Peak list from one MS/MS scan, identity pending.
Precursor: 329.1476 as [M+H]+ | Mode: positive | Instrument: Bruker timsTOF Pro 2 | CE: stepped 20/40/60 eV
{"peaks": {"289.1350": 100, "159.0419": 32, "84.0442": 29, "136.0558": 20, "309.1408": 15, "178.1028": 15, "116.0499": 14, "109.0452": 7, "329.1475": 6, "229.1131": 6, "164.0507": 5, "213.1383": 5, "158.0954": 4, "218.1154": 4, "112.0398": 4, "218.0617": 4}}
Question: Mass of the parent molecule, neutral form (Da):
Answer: 328.1399
Question: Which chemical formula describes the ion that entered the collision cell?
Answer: C16H20F3N2O2+
Question: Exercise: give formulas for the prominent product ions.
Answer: 309.1408 C16H19F2N2O2+; 289.1350 C16H18FN2O2+; 218.1154 C11H15F3N+; 213.1383 C14H17N2+; 178.1028 C11H13FN+; 158.0954 C11H12N+; 109.0452 C7H6F+; 84.0442 C4H6NO+
Question: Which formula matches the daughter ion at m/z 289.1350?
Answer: C16H18FN2O2+
Question: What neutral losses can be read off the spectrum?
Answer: FH (hydrogen fluoride) to 309.1408
Question: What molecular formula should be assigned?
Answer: C16H19F3N2O2
Question: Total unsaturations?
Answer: 7
Question: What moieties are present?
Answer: amide; lactam; benzene ring; trifluoromethyl
Question: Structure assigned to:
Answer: N-{2-methyl-2-[3-(trifluoromethyl)phenyl]propyl}-5-oxopyrrolidine-2-carboxamide
Question: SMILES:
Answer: CC(C)(CNC(=O)C1CCC(=O)N1)c1cccc(C(F)(F)F)c1
